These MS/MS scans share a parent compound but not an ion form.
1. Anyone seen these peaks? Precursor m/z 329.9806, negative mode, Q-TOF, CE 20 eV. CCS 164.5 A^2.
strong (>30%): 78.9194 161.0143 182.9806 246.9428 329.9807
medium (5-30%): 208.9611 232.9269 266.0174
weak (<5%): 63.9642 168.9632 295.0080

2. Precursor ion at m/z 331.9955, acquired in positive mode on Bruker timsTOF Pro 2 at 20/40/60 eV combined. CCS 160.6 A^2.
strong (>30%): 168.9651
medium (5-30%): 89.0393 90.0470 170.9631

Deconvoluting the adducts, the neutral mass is 330.9879 from 329.9806 as [M-H]-; 330.9882 from 331.9955 as [M+H]+.
Candidate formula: C12H14BrNO3S. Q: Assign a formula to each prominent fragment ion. from the [M-H]- precursor, 246.9428 C8H8BrO2S-, 232.9269 C7H6BrO2S-, 161.0143 C5H7NO3S-, 78.9194 Br-, 63.9642 O2S-. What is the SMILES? C=CCNC(=O)CS(=O)(=O)Cc1ccc(Br)cc1.
